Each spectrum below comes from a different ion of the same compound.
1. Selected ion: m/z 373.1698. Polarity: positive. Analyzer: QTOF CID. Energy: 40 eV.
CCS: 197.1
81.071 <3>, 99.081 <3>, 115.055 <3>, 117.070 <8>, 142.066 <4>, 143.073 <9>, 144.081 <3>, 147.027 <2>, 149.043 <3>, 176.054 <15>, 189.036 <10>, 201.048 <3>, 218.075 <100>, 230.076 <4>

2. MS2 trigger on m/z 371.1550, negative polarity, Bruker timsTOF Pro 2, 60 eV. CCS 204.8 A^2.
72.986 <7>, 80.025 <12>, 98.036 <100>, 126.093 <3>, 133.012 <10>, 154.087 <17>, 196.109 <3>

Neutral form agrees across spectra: 372.1625 from 373.1698 as [M+H]+; 372.1623 from 371.1550 as [M-H]-.
Question: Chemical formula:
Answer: C19H24N4O2S
Question: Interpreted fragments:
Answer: from the [M-H]- precursor, 154.087 C8H12NO2-
Question: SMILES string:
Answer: CC(C)CCC(=O)NCC(=O)Nc1nnc(C2(c3ccccc3)CC2)s1
